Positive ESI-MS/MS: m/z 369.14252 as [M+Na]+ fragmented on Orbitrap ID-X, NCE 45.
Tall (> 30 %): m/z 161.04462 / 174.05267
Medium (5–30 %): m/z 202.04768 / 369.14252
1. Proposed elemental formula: C18H22N2O5
2. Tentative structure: c1c(C)n(CC(=O)NCCOc2ccccc2OC)cc(OC)c1=O
